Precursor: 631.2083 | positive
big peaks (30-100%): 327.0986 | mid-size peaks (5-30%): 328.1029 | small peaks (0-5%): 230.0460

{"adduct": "[2M+Na]+", "formula": "C12H20N2O5S", "fragments": "327.0986 C12H20N2NaO5S+", "groups": "carboxylic acid; amide; sulfonamide; piperidine; pyrrolidine", "smiles": "C(=O)(O)C1CCCN1C(=O)C1CCCN(S(C)(=O)=O)C1", "name": "1-(1-methanesulfonylpiperidine-3-carbonyl)pyrrolidine-2-carboxylic acid", "instrument": "Bruker timsTOF Pro 2", "collision_energy": "40 eV", "ccs": "226.9"}
